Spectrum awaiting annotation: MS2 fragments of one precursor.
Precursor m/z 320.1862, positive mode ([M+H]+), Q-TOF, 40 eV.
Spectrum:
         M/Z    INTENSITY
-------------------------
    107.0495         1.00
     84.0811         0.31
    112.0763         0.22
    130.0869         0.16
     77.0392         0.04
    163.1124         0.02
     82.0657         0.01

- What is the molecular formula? C18H25NO4
- Proposed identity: 3-methyl-1-{2-[4-(2-methylpropoxy)phenyl]acetyl}pyrrolidine-3-carboxylic acid
- Annotation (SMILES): CC(C)COc1ccc(CC(=O)N2CCC(C)(C(=O)O)C2)cc1
